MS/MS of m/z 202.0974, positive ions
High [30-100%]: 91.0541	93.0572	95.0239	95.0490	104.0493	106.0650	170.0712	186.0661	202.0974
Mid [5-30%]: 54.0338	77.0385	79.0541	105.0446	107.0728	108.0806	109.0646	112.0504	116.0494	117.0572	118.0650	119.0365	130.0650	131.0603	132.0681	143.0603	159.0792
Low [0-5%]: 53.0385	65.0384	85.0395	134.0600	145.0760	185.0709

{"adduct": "[M]+", "formula": "C11H12N3O+", "diagnostic_ions": "77.0385 = phenyl", "name": "amezinium", "smiles": "COc1cc(N)cn[n+]1-c1ccccc1", "instrument": "Orbitrap ID-X", "collision_energy": "45% (normalized)"}
